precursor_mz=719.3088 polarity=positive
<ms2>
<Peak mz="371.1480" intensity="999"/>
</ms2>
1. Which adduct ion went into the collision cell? [2M+Na]+
2. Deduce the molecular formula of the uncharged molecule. C20H20N4O2
3. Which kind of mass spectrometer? Bruker timsTOF Pro 2
4. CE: stepped 20/40/60 eV
5. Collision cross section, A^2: 279.1
